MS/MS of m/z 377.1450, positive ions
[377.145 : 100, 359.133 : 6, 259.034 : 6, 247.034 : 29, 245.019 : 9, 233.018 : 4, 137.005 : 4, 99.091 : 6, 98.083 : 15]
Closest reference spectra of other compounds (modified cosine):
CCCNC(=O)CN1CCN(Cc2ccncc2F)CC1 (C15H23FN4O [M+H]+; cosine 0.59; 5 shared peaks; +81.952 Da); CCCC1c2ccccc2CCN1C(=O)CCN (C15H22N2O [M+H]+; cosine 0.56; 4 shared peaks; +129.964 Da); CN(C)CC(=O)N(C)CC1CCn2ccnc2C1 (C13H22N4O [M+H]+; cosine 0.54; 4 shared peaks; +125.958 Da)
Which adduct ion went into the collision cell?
[M+H]+
What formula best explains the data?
C20H25ClN2OS
Key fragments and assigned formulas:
359.133 C20H24ClN2S+, 259.034 C15H12ClS+, 247.034 C14H12ClS+, 245.019 C14H10ClS+, 137.005 C7H5OS+, 99.091 C5H11N2+, 98.083 C5H10N2+
Structure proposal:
CC(O)c1cc(Cl)ccc1Sc1ccccc1CN1CCN(C)CC1
Instrument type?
Orbitrap ID-X
Which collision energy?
20% (normalized)
